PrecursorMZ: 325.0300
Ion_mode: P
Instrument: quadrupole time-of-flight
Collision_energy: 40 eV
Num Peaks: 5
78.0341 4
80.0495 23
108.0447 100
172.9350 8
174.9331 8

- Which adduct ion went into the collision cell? [M+H]+
- Neutral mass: 324.0222
- Neutral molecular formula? C12H13BrN4O2
- DBE: 8
- Annotation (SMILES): CCOc1ncccc1CNC(=O)c1[nH]ncc1Br
